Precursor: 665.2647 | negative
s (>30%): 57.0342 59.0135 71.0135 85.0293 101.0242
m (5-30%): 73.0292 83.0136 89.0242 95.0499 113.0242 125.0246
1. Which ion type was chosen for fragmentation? [M-H]-
2. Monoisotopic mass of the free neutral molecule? 666.2735
3. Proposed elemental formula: C29H46O17
4. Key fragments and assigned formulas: 101.0242 C4H5O3-, 71.0135 C3H3O2-, 59.0135 C2H3O2-
5. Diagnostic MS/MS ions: 113.0242 = hexuronic-acid or hexose ring fragment, 59.0135 = acetate or sugar cross-ring ion
6. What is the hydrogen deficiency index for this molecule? 7
7. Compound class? Saccharolipids
8. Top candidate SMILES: C1(O)C(OC2C(COC(=O)CC(C)(O)CC(=O)O)OC(OC(C)(C=C)CCC=C(C)C(=O)OC)C(O)C2O)OC(CO)C(O)C1O
9. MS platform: Orbitrap ID-X
10. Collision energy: NCE 60
